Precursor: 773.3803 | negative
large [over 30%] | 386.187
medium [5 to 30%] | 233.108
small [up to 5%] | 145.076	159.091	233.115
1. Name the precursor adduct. [2M-H]-
2. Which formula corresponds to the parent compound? C24H25N3O2
3. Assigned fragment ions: 386.187 C24H24N3O2-, 233.108 C16H13N2-
4. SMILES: Cc1ccc(-c2nn(-c3ccccc3)cc2CNC2CC3(C2)CC3C(=O)O)cc1
5. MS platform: Bruker timsTOF Pro 2
6. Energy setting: 20/40/60 eV combined
7. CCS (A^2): 272.8
